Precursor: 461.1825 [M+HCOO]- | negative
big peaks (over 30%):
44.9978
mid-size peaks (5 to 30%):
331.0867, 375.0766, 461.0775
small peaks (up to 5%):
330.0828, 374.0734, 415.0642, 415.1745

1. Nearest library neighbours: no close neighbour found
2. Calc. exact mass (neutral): 416.1835
3. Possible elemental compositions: C15H26FN8O3P (-1.6 ppm), C23H28O7 (+1.9 ppm), C15H32N2O9S (+3.5 ppm), C21H25FN4O4 (-4.1 ppm), C22H23F3N4O (+4.6 ppm); 65 CHNOPSFCl formulas within 5 ppm
4. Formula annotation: C23H28O7
5. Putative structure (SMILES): CCc1ccc(C2OC(CO)C(O)C(O)C2O)cc1Cc1ccc2c(c1)OCCO2
6. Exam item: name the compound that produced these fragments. Licogliflozin
7. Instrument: Orbitrap ID-X
8. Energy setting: NCE 20
